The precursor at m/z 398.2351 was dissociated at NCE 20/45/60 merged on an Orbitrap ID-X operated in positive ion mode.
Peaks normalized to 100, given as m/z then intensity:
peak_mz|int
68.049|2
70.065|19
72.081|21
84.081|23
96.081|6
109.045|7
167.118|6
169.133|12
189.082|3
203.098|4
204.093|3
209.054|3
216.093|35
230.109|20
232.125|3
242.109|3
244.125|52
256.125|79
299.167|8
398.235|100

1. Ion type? [M+H]+
2. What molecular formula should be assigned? C22H28FN5O
3. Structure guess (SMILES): O=C(CN1CCCN(c2ccnc(Cc3ccc(F)cc3)n2)CC1)N1CCCC1
